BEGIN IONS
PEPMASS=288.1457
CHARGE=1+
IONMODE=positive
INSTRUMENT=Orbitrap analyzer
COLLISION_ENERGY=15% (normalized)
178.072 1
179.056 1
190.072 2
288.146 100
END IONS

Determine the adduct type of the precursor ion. [M+H]+. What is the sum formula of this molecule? C14H17N5O2. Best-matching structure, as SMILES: Cn1nnc2c(C(=O)N3CCC4(CCOC4)C3)ccnc21.
